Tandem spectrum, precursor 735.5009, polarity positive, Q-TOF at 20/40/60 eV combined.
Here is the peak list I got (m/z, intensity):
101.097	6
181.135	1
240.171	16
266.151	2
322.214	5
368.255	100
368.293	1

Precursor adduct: [2M+H]+. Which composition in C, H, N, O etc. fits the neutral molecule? C19H33N3O4. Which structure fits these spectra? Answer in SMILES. C1CC(NC(C)=O)C(C2CCN(C(=O)C(CCC)OCC)CC2)NC1=O. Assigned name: rac-N-[(2R,3S)-1'-(2-ethoxypentanoyl)-6-oxo-[2,4'-bipiperidin]-3-yl]acetamide.
